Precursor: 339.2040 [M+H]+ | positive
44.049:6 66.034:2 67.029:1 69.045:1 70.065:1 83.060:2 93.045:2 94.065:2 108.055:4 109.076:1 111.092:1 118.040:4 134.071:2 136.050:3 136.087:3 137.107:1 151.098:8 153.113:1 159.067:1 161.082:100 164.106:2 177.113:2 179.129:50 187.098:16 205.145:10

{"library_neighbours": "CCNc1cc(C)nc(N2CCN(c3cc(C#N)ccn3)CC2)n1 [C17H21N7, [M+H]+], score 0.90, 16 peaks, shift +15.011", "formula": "C17H22N8", "smiles": "CCNc1cc(C)nc(N2CCN(c3ncnc4[nH]ccc34)CC2)n1", "instrument": "Orbitrap ID-X", "collision_energy": "60% (normalized)"}
